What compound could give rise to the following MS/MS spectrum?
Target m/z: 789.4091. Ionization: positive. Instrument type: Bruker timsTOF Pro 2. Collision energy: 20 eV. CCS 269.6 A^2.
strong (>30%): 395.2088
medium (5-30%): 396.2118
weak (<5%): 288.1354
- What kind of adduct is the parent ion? [2M+H]+
- exact_mass_neutral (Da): 394.2005
- Which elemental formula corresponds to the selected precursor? C44H53N8O6+
- MS2 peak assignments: 395.2088 C22H27N4O3+
- How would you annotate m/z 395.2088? C22H27N4O3+
- Elemental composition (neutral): C22H26N4O3
- double_bond_equivalents: 12
- Notes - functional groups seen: amide; benzene ring; pyridine; piperidine
- Annotation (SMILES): CC(NC(=O)C1CCCN(C(=O)c2ccncc2)C1)C(=O)NCc1ccccc1
